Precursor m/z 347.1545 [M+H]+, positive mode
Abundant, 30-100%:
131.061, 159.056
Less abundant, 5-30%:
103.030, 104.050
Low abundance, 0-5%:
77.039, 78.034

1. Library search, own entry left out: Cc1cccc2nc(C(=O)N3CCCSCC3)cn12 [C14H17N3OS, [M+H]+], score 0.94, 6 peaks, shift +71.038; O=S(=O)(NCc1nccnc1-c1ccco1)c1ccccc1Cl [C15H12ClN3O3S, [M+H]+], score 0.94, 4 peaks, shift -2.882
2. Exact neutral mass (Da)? 346.1463
3. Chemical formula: C17H22N4O2S
4. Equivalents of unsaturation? 9
5. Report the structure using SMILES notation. CCC(C)NC(=O)C1CSCN1C(=O)c1cn2c(C)cccc2n1
6. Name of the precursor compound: N-(butan-2-yl)-3-{5-methylimidazo[1,2-a]pyridine-2-carbonyl}-1,3-thiazolidine-4-carboxamide
7. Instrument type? Bruker timsTOF Pro 2
8. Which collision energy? 60 eV
9. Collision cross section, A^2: 183.3
